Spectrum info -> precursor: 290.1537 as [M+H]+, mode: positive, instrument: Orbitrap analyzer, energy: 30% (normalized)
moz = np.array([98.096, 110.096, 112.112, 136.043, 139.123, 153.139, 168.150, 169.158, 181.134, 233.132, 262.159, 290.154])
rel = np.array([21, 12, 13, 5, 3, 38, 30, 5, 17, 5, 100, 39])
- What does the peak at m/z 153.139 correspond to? C9H17N2+
- Write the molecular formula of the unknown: C12H23N3O3S
- Report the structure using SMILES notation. CCS(=O)(=O)NCCN1CC(=O)NC2CCCCC21
